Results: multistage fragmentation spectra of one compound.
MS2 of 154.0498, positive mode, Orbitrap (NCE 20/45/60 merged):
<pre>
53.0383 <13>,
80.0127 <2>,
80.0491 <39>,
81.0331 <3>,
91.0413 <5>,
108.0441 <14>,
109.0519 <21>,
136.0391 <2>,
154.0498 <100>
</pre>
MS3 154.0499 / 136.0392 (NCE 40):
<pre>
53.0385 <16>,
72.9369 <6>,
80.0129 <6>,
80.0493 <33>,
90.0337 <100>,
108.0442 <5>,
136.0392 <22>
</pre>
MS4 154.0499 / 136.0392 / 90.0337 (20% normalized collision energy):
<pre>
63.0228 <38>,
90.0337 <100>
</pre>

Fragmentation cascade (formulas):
C7H8NO3+, minus H2O gives C7H6NO2+, minus CH2O2 gives C6H4N+
Adduct	[M+H]+
Formula	C7H7NO3
Smiles	O=C(O)Cc1ccc(=O)[nH]c1
